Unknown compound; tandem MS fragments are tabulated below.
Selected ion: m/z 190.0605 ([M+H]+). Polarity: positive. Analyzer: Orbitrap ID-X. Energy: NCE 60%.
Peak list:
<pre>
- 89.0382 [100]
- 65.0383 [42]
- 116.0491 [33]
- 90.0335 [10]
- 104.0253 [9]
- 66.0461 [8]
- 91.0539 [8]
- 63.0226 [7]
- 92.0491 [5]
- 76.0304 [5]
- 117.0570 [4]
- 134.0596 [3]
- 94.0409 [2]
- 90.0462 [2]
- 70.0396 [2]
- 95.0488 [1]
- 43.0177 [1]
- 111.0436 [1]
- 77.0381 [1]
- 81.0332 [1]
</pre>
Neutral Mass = 189.0538
Precursor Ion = C9H8N3O2+
Fragments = 89.0382 C7H5+, 76.0304 C6H4+
Formula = C9H7N3O2
Rdbe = 8
Groups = carboxylic acid, benzene ring
Smiles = O=C(O)c1ccccc1-n1ccnn1
Name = 2-(1H-1,2,3-TRIAZOL-1-YL)BENZOIC ACID
